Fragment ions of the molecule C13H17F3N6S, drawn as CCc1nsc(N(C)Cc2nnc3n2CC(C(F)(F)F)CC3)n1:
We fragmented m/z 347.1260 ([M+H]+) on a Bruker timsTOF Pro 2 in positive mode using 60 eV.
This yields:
M/Z: 69.0455 101.0171 103.0356 130.0467 136.0874 156.0596 192.0747 204.0749
height: 26 74 90 88 81 95 42 100
CCS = 173.7
